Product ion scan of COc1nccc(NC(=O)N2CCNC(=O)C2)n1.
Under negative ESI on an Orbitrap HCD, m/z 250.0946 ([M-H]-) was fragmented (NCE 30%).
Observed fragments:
| m/z | rel. int. | ion |
|---|---|---|
| 207.0889 | 100 | C9H11N4O2- |
| 41.9981 | 92 | CNO- |
| 124.0514 | 47 | C5H6N3O- |
| 99.0561 | 33 | C4H7N2O- |
| 250.0951 | 11 | C10H12N5O3- |
| 150.0307 | 7 | C6H4N3O2- |
| 125.0354 | 7 | C5H5N2O2- |
| 192.0652 | 2 | C8H8N4O2- |
